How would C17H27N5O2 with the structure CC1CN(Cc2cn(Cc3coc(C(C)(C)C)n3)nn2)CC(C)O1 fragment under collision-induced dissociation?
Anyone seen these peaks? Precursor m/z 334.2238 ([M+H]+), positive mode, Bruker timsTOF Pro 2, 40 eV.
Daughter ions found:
ProductMz	I
82.029	56.1
83.061	14.4
109.040	12.7
110.097	15.6
128.107	58.3
135.056	100.0
138.092	51.4
191.118	25.5
CCS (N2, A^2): 191.8
